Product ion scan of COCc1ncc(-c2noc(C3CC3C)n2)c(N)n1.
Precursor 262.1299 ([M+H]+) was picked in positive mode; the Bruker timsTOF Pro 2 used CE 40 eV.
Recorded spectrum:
>30%	148.063 [C6H6N5+], 83.049, 121.052
5-30%	146.047 [C6H4N5+], 149.047, 201.074, 119.048, 106.040 [C5H4N3+]
